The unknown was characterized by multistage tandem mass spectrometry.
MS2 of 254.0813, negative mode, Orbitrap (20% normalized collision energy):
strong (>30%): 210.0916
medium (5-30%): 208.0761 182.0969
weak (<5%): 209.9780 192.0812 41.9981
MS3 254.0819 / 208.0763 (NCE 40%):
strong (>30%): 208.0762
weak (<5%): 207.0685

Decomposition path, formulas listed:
C15H12NO3-, minus CH2O2 gives C14H10NO-
State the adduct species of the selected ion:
[M-H]-
Formula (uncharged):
C15H13NO3
Output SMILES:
Nc1c(CC(=O)O)cccc1C(=O)c1ccccc1
Name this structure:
Amfenac
